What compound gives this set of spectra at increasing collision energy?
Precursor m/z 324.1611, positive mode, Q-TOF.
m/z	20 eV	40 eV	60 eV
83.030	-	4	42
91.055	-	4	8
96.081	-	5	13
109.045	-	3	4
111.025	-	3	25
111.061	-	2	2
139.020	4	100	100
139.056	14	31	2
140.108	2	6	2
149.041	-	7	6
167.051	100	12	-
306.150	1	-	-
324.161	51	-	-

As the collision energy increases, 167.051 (C9H8FO2+) gives way to 139.020 (C7H4FO2+) as the dominant ion.
Q: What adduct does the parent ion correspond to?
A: [M+H]+
Q: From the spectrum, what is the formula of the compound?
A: C17H22FNO4
Q: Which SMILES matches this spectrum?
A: C(C)Oc1c(F)cccc1C(=O)N1CCCC(CCC(=O)O)C1
Q: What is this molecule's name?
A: 3-[1-(2-ethoxy-3-fluorobenzoyl)piperidin-3-yl]propanoic acid
